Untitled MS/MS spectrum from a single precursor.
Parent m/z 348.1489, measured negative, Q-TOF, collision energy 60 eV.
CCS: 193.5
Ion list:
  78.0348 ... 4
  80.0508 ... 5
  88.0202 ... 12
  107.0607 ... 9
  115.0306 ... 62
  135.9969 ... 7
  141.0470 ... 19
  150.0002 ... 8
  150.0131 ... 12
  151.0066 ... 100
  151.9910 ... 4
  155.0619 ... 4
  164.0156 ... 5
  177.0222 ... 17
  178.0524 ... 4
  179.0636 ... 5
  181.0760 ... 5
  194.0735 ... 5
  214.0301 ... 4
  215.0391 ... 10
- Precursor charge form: [M-H]-
- Exact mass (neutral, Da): 349.1557
- Parent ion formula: C18H23ClN3O2-
- Major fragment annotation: 215.0391 C12H8ClN2-; 177.0222 C9H6ClN2-; 151.0066 C7H4ClN2-; 150.0131 C8H5ClN-; 150.0002 C7H3ClN2-; 115.0306 C7H3N2-; 107.0607 C6H7N2-; 88.0202 C6H2N-
- What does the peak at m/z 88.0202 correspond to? C6H2N-
- Loss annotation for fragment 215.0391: C6H15NO2
- Predicted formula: C18H24ClN3O2
- Hydrogen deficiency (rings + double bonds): 8
- Functional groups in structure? tertiary amine, aniline nitrogen, nitrile, benzene ring, morpholine, aryl chloride
- Give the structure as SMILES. C1CN(C2(CNc3ccc(C#N)c(Cl)c3)CC(OCC)C2)CCO1
